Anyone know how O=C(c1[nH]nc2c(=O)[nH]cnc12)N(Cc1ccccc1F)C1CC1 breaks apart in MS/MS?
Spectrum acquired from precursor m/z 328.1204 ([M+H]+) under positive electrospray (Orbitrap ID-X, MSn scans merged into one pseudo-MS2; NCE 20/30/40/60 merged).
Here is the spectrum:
w (below 5%) at m/z 89.038 [C7H5+].
m (5-30%) at m/z 52.018 [C3H2N+]; 57.013; 59.029; 63.023; 149.076 [C10H10F+]; 166.103 [C10H13FN+]; 328.120 [C16H15FN5O2+].
s (above 30% of base peak) at m/z 83.029; 109.045 [C7H6F+].
